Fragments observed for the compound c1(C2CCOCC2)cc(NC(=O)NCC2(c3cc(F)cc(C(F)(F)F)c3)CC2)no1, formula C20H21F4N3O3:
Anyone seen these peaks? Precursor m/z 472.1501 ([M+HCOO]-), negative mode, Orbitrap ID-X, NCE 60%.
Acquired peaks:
44.9976 448,
152.0711 1000,
167.0818 664,
209.0800 659
